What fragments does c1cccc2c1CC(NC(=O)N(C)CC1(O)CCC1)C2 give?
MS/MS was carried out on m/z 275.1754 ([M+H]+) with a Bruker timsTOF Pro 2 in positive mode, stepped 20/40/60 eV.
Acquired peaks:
**DOMINANT** 98.097 [C6H12N+] 116.108 [C6H14NO+]
**INTERMEDIATE** 70.066 [C4H8N+] 91.055 [C7H7+] 115.055 [C9H7+] 117.071 [C9H9+] 257.165 [C16H21N2O+] 275.175 [C16H23N2O2+]
**MINOR** 67.055 [C5H7+] 68.049 [C4H6N+] 82.065 [C5H8N+] 83.073 [C5H9N+]
